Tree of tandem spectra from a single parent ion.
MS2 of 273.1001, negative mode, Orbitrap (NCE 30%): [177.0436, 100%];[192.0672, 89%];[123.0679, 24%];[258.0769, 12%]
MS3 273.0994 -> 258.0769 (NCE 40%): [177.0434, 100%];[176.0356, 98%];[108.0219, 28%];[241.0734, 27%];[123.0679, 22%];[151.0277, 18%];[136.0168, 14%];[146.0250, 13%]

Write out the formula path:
C13H13N4O3- -(CH3)-> C12H10N4O3-
Question: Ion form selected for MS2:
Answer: [M-H]-
Question: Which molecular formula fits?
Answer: C13H14N4O3
Question: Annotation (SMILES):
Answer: COc1ccc(O)c(C(=O)N2CCn3cnnc3C2)c1
